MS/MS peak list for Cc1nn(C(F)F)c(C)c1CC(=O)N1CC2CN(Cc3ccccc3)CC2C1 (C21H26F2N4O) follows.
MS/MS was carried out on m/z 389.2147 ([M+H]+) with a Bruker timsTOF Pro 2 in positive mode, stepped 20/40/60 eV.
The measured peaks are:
LARGE (> 30 %): m/z 91.055 [C7H7+], 389.216 [C21H27F2N4O+]
MEDIUM (5–30 %): m/z 369.209 [C21H26FN4O+], 141.083 [C7H10FN2+]
SMALL (≤ 5 %): m/z 134.097 [C9H12N+], 349.202 [C21H25N4O+], 277.147 [C14H18FN4O+], 65.039 [C5H5+]
CCS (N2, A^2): 186.3
